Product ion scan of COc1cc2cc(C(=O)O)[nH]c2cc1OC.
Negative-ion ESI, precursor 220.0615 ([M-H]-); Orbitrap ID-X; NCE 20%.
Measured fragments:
mz,intensity,formula
146.024,170,C8H4NO2-
161.047,900,C9H7NO2-
176.071,999,C10H10NO2-
205.037,23,C10H7NO4-
220.061,97,C11H10NO4-
